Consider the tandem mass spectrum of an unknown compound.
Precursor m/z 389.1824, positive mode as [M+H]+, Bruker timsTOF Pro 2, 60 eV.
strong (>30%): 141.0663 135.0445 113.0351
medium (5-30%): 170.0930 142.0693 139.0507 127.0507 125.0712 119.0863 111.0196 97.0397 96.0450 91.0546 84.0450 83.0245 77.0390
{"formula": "C19H24N4O5", "smiles": "CN1C(=O)NC2(CCN(C(=O)NCC(C)(C)c3ccc4c(c3)OCO4)C2)C1=O"}
